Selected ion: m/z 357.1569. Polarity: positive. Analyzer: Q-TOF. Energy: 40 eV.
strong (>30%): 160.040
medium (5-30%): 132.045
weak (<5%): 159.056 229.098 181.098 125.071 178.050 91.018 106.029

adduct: [M+H]+
formula: C18H20N4O4
precursor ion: C18H21N4O4+
fragments: 160.040 C9H6NO2+; 132.045 C8H6NO+
rdbe: 11
smiles: CCn1cc(OC2COCC2NC(=O)c2cccc3oc(C)nc23)cn1
